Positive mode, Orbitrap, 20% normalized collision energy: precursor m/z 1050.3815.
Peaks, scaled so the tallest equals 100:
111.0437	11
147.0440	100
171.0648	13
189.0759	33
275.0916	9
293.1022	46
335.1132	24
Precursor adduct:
[M+NH4]+
Neutral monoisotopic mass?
1032.3475
Provide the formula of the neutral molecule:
C49H60O24
Characteristic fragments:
147.0440 = coumaroyl acylium
SMILES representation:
CC(=O)OC1C(OC2C(C)OC(Oc3cc(O)c(C4OCC(O)C(O)C4OC4OC(C)C(O)C(O)C4O)c(O)c3C(=O)CCc3ccc(O)cc3)C(OC(=O)C=Cc3ccc(O)cc3)C2O)OC(C)C(O)C1O
